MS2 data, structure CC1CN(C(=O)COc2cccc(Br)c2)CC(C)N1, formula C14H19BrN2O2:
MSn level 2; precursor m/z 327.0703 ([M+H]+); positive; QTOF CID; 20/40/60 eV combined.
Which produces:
strong (>30%): 270.0125 327.0700
medium (5-30%): 99.0684 154.9497 184.9598 310.0436
weak (<5%): 78.0468 98.0609
